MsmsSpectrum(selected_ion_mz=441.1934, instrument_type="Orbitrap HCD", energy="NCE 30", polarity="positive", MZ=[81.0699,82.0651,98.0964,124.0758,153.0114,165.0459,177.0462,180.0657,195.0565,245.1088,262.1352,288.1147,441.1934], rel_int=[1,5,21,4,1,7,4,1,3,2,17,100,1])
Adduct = [M+H]+
Candidate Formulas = C23H25FN4O4 (+0.3 ppm), C16H33N4O6PS (+0.6 ppm), C11H25F5N10OS (+1.7 ppm), C11H28F4N10S2 (-3.3 ppm), C16H30F2N6O2S2 (+4.9 ppm); 91 CHNOPSFCl formulas within 5 ppm
Formula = C23H25FN4O4
Fragments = 288.1147 C15H15FN3O2+; 262.1352 C14H17FN3O+; 177.0462 C9H6FN2O+; 165.0459 C8H6FN2O+; 124.0758 C7H10NO+; 98.0964 C6H12N+; 82.0651 C5H8N+
Groups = methoxy; urea; benzene ring; piperidine; pyrimidine; aryl fluoride
Smiles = COc1ccc(NC(=O)N2CCC(Cn3cnc4cc(F)ccc4c3=O)CC2)c(OC)c1
